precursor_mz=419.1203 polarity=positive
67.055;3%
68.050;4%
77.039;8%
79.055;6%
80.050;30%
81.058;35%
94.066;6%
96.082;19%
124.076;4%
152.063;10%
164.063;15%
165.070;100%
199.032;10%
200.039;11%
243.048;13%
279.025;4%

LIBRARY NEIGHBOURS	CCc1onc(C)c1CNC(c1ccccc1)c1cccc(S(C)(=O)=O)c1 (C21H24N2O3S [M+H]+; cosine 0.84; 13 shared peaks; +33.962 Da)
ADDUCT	[M+H]+
CANDIDATE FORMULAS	C16H26ClF2O6P (+1.6 ppm), C21H23ClN2O3S (+2.9 ppm), C24H19FN2O2S (-5.0 ppm), C16H17F3N4O6 (+7.2 ppm); 235 CHNOPSFCl formulas within 10 ppm
FORMULA	C21H23ClN2O3S
FRAGMENTS	165.070 C13H9+, 81.058 C5H7N+, 80.050 C5H6N+
DIAGNOSTIC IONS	77.039 = phenyl
SMILES	CCc1onc(C)c1CNC(c1ccc(Cl)cc1)c1cccc(S(C)(=O)=O)c1
INSTRUMENT	Bruker timsTOF Pro 2
COLLISION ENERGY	60 eV
CCS	193.7
